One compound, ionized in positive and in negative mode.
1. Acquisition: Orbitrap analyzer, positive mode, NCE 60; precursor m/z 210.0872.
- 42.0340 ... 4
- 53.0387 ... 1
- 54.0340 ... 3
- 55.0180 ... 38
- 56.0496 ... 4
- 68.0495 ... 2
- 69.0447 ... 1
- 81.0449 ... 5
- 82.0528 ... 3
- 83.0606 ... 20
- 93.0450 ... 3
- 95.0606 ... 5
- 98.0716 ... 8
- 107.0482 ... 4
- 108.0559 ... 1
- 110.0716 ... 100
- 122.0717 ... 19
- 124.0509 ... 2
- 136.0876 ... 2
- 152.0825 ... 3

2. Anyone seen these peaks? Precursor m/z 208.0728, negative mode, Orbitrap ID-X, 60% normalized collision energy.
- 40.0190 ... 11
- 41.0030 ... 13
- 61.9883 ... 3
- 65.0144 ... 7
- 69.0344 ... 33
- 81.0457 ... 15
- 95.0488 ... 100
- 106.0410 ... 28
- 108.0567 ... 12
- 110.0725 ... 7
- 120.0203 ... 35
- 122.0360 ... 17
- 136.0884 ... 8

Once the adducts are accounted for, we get 209.0799 from 210.0872 as [M+H]+; 209.0801 from 208.0728 as [M-H]-.
State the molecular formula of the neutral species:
C9H11N3O3
Fragmentation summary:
from the [M-H]- precursor, 122.0360 C5H4N3O-; 120.0203 C5H2N3O-; 106.0410 C5H4N3-; 95.0488 C4H5N3-; 69.0344 C4H5O-
Structural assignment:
N1(CC(=O)O)C(=O)CCn2nc(C)cc21
